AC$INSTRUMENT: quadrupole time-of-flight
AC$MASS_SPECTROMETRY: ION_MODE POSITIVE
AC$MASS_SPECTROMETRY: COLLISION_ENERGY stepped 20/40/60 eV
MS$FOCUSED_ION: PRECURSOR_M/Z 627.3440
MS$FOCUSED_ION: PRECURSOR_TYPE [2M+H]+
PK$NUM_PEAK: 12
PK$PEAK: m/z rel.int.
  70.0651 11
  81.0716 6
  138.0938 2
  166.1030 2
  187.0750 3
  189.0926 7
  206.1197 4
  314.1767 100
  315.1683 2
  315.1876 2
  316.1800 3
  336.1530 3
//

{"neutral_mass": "313.1678", "precursor_ion": "C38H47N2O6+", "fragments": "314.1767 C19H24NO3+, 206.1197 C12H16NO2+, 189.0926 C12H13O2+, 81.0716 C6H9+, 70.0651 C4H8N+", "diagnostic_ions": "70.0651 = pyrrolinium (proline/pyrrolidine immonium)", "formula": "C19H23NO3", "rdbe": "9", "groups": "amide, benzene ring, pyrrolidine", "smiles": "O=C(C1CC=CCC1)N1CCCC1c1cccc2c1OCCO2"}
